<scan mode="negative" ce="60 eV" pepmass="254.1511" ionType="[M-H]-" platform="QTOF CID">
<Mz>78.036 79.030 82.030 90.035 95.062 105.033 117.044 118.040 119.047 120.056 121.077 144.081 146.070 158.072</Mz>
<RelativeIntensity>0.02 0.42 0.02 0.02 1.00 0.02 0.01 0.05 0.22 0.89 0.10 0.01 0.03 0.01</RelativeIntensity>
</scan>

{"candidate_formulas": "C12H21N3O3 (+0.3 ppm), C9H22FN3O4 (-4.1 ppm), C12H24ClF2N (+7.2 ppm), C10H20F3N3O (+9.9 ppm); 7 CHNOPSFCl formulas within 10 ppm", "formula": "C12H21N3O3", "smiles": "COCC(C)(CCO)NC(=O)c1n[nH]c(C)c1C"}
